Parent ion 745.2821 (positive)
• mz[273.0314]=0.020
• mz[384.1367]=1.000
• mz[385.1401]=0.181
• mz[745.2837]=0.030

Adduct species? [2M+Na]+. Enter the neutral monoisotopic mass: 361.1460. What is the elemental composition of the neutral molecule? C18H23N3O3S. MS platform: Bruker timsTOF Pro 2. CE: stepped 20/40/60 eV. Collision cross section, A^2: 267.6.
